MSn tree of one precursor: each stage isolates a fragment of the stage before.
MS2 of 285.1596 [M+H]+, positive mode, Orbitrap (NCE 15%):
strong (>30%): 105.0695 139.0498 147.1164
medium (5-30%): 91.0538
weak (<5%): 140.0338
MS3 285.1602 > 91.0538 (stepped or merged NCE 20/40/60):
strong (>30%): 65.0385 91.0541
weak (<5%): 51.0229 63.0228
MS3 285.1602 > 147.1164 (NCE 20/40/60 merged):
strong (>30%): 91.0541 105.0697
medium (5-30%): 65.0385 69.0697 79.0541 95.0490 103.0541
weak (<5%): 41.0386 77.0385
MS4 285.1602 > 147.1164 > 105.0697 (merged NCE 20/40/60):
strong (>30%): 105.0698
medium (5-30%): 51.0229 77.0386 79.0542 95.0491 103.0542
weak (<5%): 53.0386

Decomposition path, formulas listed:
C17H21N2O2+ -(C10H14N2O2)-> C7H7+
C17H21N2O2+ -(C6H6N2O2)-> C11H15+ -(C3H6)-> C8H9+
Best-fit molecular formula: C17H20N2O2
Suggested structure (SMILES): c1ccc(C(=O)NC(c2ccccc2)C(C)(C)C)[nH]c1=O
